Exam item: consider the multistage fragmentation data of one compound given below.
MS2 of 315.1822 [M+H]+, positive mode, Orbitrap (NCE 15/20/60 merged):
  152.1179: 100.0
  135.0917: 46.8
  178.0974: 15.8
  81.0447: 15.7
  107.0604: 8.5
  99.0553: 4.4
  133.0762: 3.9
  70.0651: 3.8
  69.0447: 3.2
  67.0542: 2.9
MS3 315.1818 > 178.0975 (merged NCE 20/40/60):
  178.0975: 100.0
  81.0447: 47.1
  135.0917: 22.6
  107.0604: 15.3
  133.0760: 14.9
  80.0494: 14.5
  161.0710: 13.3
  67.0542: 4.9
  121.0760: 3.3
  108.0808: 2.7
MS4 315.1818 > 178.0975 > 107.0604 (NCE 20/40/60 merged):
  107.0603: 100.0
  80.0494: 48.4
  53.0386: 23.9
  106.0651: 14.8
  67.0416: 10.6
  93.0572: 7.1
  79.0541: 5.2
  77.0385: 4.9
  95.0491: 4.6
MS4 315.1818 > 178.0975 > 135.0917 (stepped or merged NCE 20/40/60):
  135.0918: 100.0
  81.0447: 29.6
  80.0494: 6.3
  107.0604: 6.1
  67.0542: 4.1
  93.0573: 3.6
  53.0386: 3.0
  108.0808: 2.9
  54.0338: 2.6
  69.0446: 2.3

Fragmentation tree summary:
C17H23N4O2+ -(C8H11NO)-> C9H12N3O+ -(C3H5NO)-> C6H7N2+
C17H23N4O2+ -(C8H11NO)-> C9H12N3O+ -(CHNO)-> C8H11N2+
Based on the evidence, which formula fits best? C17H22N4O2
Structure, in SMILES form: C(OC)c1cccc(NC(=O)N2CCCCC2c2ccn[nH]2)c1
